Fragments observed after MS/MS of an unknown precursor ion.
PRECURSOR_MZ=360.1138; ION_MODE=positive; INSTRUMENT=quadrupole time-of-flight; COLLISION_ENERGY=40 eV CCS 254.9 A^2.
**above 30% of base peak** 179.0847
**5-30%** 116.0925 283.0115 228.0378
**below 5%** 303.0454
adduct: [M+H]+
formula: C15H22ClN3O3S
smiles: NS(=O)(=O)CC1CCN(C(=O)NCCc2cccc(Cl)c2)CC1
